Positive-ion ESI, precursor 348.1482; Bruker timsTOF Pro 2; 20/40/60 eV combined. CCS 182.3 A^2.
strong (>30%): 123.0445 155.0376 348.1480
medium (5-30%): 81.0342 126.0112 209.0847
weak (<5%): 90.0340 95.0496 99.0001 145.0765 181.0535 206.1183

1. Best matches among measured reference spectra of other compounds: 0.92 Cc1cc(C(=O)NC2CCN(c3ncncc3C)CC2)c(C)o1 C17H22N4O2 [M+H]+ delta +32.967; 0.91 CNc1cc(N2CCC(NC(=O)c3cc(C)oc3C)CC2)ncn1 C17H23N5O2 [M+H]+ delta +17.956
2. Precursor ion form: [M+H]+
3. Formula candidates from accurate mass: C15H25NO6S (+1.9 ppm), C9H24ClFN7O2P (+2.2 ppm), C18H22ClN3O2 (+2.5 ppm), C8H23ClFN9OS (-2.8 ppm), C11H27ClFN5S2 (+8.3 ppm); 65 CHNOPSFCl formulas within 10 ppm
4. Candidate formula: C18H22ClN3O2
5. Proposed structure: Cc1ccc(Cl)c(N2CCC(NC(=O)c3cc(C)oc3C)CC2)n1
6. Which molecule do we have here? N-[1-(3-chloro-6-methylpyridin-2-yl)piperidin-4-yl]-2,5-dimethylfuran-3-carboxamide
